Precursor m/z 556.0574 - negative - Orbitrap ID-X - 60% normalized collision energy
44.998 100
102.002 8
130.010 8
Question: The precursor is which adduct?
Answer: [M+HCOO]-
Question: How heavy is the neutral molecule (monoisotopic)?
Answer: 511.0592
Question: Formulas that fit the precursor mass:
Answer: C19H18ClF4N3O5S (0.0 ppm), C16H19ClF5N3O6S (-2.2 ppm), C20H20Cl2N5O5P (+2.5 ppm), C21H12F2N7O5P (-2.7 ppm); 279 CHNOPSFCl formulas within 5 ppm
Question: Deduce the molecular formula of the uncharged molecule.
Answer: C19H18ClF4N3O5S
Question: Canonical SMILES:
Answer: COC(=O)CCNC(=O)C(C)Sc1cc(-n2c(=O)cc(C(F)(F)F)n(C)c2=O)c(F)cc1Cl
Question: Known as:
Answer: Tiafenacil
